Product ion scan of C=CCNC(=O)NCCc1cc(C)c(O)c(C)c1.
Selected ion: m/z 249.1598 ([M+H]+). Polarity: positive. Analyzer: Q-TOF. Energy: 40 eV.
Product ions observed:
above 30% of base peak:
105.071	121.102	149.097
5-30%:
91.055	93.071	116.063	131.087	134.074
Collision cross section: 156.6
